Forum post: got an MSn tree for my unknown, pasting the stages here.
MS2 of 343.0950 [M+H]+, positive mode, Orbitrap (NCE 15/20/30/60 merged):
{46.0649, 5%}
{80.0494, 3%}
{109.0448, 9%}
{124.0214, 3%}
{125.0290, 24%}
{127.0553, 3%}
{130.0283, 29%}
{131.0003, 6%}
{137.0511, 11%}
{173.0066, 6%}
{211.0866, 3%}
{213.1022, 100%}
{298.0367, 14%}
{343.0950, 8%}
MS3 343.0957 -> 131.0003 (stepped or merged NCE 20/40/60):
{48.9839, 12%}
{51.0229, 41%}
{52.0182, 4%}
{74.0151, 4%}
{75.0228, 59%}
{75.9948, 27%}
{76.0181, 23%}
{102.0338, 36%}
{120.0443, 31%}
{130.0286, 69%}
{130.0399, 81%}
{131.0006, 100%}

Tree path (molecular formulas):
C17H16ClN4O2+ -(C13H12N2O)-> C4H4ClN2O+
Elemental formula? C17H15ClN4O2
In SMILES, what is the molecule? N#Cc1cccc(C(=O)N2CCC(Oc3ncc(Cl)cn3)CC2)c1
